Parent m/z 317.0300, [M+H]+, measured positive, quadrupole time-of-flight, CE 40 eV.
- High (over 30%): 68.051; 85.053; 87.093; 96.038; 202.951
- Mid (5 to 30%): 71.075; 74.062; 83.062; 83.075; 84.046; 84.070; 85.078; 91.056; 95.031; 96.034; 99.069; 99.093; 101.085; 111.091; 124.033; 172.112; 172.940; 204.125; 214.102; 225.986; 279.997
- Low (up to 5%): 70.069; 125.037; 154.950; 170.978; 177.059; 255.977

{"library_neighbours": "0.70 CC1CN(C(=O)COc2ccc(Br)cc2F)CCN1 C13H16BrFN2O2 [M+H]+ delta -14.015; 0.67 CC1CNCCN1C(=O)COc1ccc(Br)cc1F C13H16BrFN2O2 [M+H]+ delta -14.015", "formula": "C12H14BrFN2O2", "precursor_ion": "C12H15BrFN2O2+", "groups": "amide, secondary amine, benzene ring, piperazine, aryl fluoride, aryl bromide", "smiles": "O=C(COc1ccc(Br)cc1F)N1CCNCC1", "name": "2-(4-bromo-2-fluorophenoxy)-1-(piperazin-1-yl)ethan-1-one"}
